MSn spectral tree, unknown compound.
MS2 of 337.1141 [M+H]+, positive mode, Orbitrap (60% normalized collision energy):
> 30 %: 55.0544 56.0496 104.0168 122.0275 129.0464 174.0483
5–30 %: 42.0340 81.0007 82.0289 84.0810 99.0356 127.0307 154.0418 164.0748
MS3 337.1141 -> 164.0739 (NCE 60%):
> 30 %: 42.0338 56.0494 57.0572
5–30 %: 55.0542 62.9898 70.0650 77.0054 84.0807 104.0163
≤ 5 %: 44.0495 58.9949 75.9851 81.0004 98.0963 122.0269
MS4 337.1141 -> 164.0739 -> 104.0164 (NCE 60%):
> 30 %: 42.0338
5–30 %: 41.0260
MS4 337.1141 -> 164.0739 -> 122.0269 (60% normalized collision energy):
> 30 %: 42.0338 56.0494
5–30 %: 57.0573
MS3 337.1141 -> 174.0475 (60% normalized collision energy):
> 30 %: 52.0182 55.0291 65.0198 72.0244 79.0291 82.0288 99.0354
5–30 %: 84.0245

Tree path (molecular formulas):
C12H19F2N4O3S+ -(C6H5F2N3O)-> C6H14NO2S+ -(C3H8O)-> C3H6NOS+
C12H19F2N4O3S+ -(C6H5F2N3O)-> C6H14NO2S+ -(C3H6)-> C3H8NO2S+
C12H19F2N4O3S+ -(C6H13NO2S)-> C6H6F2N3O+
{"formula": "C12H18F2N4O3S", "smiles": "CC1CCN(C(=O)Nc2cnn(CC(F)F)c2)CCS1(=O)=O"}
